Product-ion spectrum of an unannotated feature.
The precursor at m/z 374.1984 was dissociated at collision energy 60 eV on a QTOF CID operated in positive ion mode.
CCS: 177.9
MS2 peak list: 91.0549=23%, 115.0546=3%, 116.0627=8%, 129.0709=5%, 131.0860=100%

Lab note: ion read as [M+H]+, so M = 374.1984 - 1.0073 = 373.1911 Da.
formula_candidates=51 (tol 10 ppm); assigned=C22H23N5O; error=+2.3 ppm; rdbe=14
Identify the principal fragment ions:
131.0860 C10H11+, loss of C12H13N5O
129.0709 C10H9+, loss of C12H15N5O
116.0627 C9H8+, loss of C13H16N5O
91.0549 C7H7+, loss of C15H17N5O; benzyl/tropylium
Annotated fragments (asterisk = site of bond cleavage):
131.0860 *C1CCCc2ccccc21
129.0709 *C1CCCc2ccccc21
116.0627 *CCCc1ccccc1*
91.0549 *Cc1ccccc1*
Note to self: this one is CN(Cc1nnc2n(C)c(=O)c3ccccc3n12)C1CCCc2ccccc21, C22H23N5O.
Because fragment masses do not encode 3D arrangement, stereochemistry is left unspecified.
